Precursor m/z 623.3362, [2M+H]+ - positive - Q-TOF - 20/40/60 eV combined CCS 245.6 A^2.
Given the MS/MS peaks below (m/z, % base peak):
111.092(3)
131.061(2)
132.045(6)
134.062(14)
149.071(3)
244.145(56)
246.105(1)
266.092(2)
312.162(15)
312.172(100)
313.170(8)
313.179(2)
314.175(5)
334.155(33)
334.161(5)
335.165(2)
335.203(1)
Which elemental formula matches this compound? C18H21N3O2. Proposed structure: CN(C(=O)C1CC1)c1ccccc1-c1nc(C2CCCC2)no1.
